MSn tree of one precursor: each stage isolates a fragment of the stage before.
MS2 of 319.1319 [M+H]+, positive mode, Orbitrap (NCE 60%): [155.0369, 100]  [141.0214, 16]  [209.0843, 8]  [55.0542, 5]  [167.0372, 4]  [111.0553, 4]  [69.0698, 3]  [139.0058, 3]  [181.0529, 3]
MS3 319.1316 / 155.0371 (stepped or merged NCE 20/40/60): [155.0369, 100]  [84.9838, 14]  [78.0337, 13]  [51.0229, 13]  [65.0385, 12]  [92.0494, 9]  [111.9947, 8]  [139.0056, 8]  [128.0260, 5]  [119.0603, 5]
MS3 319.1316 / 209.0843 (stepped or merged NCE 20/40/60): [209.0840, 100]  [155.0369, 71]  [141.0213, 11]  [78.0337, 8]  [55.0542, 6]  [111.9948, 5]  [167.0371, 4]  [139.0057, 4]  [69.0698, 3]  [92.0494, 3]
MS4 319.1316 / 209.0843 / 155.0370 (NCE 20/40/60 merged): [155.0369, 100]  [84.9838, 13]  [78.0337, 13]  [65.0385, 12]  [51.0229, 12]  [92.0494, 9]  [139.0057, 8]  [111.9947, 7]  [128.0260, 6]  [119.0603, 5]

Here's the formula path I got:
C16H20ClN4O+, minus C9H12N2O gives C7H8ClN2+
C16H20ClN4O+, minus C5H6N2O gives C11H14ClN2+, minus C4H6 gives C7H8ClN2+
Q: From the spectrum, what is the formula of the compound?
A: C16H19ClN4O
Q: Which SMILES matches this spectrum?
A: Cc1cnc(OCC2CCCN(c3ccncc3Cl)C2)nc1
